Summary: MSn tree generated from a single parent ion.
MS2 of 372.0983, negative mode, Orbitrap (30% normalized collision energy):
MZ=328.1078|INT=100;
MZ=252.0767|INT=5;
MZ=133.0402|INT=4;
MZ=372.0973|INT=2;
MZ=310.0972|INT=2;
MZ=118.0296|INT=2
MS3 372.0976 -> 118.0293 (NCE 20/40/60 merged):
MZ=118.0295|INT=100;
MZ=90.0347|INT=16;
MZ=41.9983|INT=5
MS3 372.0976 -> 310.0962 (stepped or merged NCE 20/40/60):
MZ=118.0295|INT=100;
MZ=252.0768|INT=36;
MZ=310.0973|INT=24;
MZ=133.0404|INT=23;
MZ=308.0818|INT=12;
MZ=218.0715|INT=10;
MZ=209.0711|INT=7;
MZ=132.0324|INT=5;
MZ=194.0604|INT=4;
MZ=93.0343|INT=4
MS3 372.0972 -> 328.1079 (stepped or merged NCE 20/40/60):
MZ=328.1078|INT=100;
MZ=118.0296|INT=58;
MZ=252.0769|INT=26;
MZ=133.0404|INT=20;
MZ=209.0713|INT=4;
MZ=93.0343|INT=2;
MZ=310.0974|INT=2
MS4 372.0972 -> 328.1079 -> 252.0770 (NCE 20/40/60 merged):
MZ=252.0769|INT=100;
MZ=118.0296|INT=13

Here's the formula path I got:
C21H14N3O4- -(CO2)-> C20H14N3O2- -(C6H4)-> C14H10N3O2-
- Ion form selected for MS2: [M-H]-
- Which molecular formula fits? C21H15N3O4
- Can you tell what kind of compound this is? Organoheterocyclic compounds > Azoles > Triazoles
- 2D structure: O=C(O)c1ccc(-n2nc(-c3ccccc3O)nc2-c2ccccc2O)cc1
- Name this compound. Deferasirox
